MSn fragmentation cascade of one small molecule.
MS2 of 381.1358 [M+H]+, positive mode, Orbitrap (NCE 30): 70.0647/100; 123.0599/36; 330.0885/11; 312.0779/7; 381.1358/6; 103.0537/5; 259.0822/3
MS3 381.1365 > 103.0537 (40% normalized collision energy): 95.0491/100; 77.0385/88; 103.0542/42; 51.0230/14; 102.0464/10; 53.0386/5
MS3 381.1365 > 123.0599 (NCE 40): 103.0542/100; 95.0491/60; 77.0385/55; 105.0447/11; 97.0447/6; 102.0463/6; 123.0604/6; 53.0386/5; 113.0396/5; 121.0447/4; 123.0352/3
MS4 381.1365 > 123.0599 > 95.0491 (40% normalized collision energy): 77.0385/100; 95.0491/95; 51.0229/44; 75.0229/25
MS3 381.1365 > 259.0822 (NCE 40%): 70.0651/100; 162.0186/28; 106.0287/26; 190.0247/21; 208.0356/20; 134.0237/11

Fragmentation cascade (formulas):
C20H18FN4O3+ -(C12H11FN4O3)-> C8H7+
C20H18FN4O3+ -(C12H10N4O3)-> C8H8F+
C20H18FN4O3+ -(C8H7F)-> C12H11N4O3+
Suggest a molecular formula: C20H17FN4O3. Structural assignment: O=C1c2cc3nnn(CCc4cccc(F)c4)c(=O)c3cc2OCN1C1CC1. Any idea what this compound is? Tulrampator.
